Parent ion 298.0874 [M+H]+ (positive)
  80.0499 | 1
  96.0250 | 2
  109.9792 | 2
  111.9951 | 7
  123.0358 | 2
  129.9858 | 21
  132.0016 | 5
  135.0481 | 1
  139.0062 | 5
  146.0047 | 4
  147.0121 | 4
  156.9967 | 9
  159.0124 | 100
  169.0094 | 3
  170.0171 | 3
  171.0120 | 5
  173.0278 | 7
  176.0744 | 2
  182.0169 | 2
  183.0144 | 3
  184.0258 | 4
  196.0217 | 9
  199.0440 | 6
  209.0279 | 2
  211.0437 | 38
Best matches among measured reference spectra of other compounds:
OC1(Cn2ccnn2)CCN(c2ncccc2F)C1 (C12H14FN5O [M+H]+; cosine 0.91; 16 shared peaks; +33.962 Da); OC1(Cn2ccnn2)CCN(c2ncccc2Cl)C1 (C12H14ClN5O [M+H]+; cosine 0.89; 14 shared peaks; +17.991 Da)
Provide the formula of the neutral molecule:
C12H13ClFN5O
Structure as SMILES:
OC1(Cn2ccnn2)CCN(c2ncc(Cl)cc2F)C1
Instrument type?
Bruker timsTOF Pro 2
Which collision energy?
40 eV
Collision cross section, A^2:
158.3
